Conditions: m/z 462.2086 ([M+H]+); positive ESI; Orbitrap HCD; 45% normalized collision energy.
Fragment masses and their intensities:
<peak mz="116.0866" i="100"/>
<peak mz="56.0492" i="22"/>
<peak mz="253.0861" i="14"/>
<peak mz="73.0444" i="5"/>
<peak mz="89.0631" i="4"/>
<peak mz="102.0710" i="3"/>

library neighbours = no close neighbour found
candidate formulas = C28H28FNO4 (+2.4 ppm), C26H25F2N5O (-3.0 ppm), C20H39Cl2FNO3P (-3.3 ppm); 84 CHNOPSFCl formulas within 5 ppm
formula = C28H28FNO4
fragments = 253.0861 C16H13O3+; 116.0866 C6H11FN+; 56.0492 C3H6N+
class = Flavonoids / Hydroxyflavonoids
smiles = CC1=C(c2cccc(O)c2)C(c2ccc(OCCN3CC(CF)C3)cc2)Oc2ccc(O)cc21
